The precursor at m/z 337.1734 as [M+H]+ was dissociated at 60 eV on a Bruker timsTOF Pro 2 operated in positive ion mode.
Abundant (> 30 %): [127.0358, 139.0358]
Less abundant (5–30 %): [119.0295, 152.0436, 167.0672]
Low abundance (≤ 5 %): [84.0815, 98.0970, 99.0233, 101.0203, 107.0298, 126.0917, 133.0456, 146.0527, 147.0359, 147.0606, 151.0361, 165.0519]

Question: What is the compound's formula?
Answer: C18H22F2N2O2
Question: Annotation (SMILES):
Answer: CC1(C)NC(=O)CCC1NC(=O)C1(c2ccc(F)cc2F)CCC1
